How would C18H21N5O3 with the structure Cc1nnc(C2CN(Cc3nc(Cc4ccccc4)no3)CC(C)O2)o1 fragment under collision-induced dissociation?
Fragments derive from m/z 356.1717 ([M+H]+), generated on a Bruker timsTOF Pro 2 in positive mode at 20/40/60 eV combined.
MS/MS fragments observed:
- 84.0818(2.1) "C5H10N+"
- 111.0561(11.6) "C5H7N2O+"
- 112.0764(32.1) "C6H10NO+"
- 196.1089(100.0) "C9H14N3O2+"
- 356.1723(3.9) "C18H22N5O3+"
Collision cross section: 175.6
